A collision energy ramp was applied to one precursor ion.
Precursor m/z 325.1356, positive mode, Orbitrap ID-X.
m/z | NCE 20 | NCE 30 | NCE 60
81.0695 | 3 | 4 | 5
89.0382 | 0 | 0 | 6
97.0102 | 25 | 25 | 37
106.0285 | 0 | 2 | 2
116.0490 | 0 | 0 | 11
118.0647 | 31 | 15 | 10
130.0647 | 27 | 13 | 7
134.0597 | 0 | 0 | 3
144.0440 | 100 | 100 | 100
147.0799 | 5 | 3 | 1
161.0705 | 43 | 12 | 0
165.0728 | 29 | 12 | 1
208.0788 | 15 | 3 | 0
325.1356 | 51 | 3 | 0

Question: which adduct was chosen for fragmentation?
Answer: [M+H]+
Question: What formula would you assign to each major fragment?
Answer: 208.0788 C11H14NOS+, 165.0728 C10H13S+, 161.0705 C9H9N2O+, 144.0440 C9H6NO+, 118.0647 C8H8N+, 116.0490 C8H6N+, 97.0102 C5H5S+
Question: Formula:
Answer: C19H20N2OS
Question: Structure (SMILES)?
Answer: O=C(NCC1(c2ccsc2)CCCC1)c1cc2ccccc2[nH]1
